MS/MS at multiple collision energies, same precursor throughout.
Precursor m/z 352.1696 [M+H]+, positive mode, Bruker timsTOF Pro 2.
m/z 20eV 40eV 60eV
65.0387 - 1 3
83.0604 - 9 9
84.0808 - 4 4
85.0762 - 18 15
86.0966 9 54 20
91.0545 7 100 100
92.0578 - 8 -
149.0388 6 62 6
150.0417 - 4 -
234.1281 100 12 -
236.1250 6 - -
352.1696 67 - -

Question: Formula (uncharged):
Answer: C17H25N3O3S
Question: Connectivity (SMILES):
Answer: O=C(Cc1ccccc1)N1CCN(S(=O)(=O)N2CCCCC2)CC1
